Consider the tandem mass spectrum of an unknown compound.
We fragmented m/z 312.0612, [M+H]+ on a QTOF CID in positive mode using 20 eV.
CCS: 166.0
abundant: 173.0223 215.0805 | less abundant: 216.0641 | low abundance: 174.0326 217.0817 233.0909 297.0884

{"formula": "C10H12F3N3O3S", "smiles": "NS(=O)(=O)NCCNC(=O)c1ccc(C(F)(F)F)cc1"}
